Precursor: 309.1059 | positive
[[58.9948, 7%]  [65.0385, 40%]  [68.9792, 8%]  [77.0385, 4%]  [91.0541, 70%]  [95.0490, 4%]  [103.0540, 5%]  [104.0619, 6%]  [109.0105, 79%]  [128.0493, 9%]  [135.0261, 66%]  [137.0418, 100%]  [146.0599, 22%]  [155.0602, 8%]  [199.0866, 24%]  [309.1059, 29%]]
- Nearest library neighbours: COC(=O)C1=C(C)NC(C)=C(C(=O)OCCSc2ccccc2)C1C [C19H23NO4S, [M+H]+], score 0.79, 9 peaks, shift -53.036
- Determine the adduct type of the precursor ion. [M+H]+
- Give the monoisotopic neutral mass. 308.0983
- Possible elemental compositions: C18H16N2OS (+0.9 ppm), C13H11F3N6 (-3.6 ppm), C15H14F6 (-4.4 ppm); 27 CHNOPSFCl formulas within 5 ppm
- Which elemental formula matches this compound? C18H16N2OS
- Which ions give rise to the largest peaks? 137.0418 C8H9S+, 135.0261 C8H7S+, 109.0105 C6H5S+
- Translate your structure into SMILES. O=C(NCCSc1ccccc1)c1ccc2ccccc2n1
- Instrument: Orbitrap ID-X, MSn scans merged into one pseudo-MS2
- CE: merged NCE 20/30/40/60
